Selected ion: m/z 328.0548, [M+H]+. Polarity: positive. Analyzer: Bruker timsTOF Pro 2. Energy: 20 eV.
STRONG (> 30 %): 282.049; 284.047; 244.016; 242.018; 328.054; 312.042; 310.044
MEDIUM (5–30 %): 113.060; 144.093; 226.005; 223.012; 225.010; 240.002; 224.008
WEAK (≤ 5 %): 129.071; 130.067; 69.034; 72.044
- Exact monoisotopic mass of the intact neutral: 327.0470
- Any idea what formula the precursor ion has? C14H19BrNO3+
- Major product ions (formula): 310.044 C14H17BrNO2+, 282.049 C13H17BrNO+, 242.018 C10H13BrNO+
- Which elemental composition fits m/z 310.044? C14H17BrNO2+
- Neutral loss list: H2O (water) to 310.044
- What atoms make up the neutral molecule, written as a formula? C14H18BrNO3
- How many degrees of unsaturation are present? 6
- Functional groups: amide, alcohol, benzene ring, morpholine, aryl bromide
- What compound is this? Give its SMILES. CC(C)(O)C(=O)N1CCOC(c2ccccc2Br)C1
